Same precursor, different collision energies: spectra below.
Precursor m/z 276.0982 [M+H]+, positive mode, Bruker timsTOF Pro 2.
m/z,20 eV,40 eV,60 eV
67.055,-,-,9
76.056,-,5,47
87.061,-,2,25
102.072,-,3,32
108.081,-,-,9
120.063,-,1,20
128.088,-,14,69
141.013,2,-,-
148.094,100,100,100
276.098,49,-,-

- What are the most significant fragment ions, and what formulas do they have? 148.094 C7H12F2N+; 128.088 C7H11FN+; 120.063 C5H8F2N+; 102.072 C5H9FN+; 87.061 C5H8F+
- What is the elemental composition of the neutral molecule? C11H15F2N3OS
- Canonical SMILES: C(=O)(CN1CCC(F)(F)C(C)C1)Nc1nccs1
